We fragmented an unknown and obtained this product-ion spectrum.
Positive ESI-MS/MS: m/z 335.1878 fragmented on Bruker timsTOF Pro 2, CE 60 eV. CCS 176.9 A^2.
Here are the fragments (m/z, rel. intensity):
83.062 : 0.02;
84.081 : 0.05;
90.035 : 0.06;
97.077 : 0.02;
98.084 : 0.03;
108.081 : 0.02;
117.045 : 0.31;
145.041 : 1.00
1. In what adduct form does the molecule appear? [M+H]+
2. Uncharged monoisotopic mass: 334.1794
3. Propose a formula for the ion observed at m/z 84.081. C5H10N+
4. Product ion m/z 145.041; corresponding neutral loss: C12H18N2
5. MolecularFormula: C20H22N4O
6. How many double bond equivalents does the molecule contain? 12
7. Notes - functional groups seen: amide, aniline nitrogen, benzene ring, pyridine, piperidine
8. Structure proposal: CN(c1ccccc1)C1CCN(C(=O)c2c[nH]c3cccnc23)CC1
